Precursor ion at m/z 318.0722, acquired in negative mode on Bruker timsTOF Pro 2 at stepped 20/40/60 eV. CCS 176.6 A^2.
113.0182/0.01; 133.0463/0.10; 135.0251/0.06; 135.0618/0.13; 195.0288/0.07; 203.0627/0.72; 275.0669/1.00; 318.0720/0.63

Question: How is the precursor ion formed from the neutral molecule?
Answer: [M-H]-
Question: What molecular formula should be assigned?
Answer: C15H14FN3O2S
Question: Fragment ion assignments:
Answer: 275.0669 C14H12FN2OS-; 135.0618 C9H8F-; 135.0251 C8H4FO-; 133.0463 C9H6F-
Question: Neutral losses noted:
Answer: CHNO (isocyanic acid) to 275.0669
Question: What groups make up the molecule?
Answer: amide; benzene ring; thiazole; aryl fluoride
Question: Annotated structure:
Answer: n1c(CC(N)=O)csc1NC(=O)C1(c2ccc(F)cc2)CC1
